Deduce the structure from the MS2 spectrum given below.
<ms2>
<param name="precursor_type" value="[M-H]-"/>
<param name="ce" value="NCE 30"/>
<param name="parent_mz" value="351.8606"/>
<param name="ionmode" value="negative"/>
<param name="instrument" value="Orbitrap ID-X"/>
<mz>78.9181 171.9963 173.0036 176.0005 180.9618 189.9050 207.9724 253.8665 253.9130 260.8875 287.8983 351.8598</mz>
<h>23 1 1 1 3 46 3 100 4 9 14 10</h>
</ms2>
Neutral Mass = 352.8695
Precursor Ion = C8H4BrClN3O2S2-
Fragments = 253.8665 C5H2BrClNO2S-; 189.9050 C5H2BrClN-; 78.9181 Br-
Diagnostic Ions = 78.9181 = bromide
Formula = C8H5BrClN3O2S2
Rdbe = 7
Groups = sulfonamide, pyridine, thiazole, aryl chloride, aryl bromide
Smiles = O=S(=O)(Nc1nccs1)c1cnc(Cl)c(Br)c1
